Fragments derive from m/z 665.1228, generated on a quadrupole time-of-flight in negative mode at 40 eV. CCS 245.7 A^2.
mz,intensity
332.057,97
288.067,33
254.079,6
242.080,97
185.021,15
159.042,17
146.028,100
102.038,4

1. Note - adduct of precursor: [2M-H]-
2. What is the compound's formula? C14H14F3NO3S
3. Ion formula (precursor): C28H27F6N2O6S2-
4. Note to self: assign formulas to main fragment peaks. 254.079 C13H11F3NO-; 242.080 C12H11F3NO-; 146.028 C5H8NO2S-; 102.038 C4H8NS-
5. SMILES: C(=O)(O)C1(NC(=O)Cc2ccc(C(F)(F)F)cc2)CCSC1
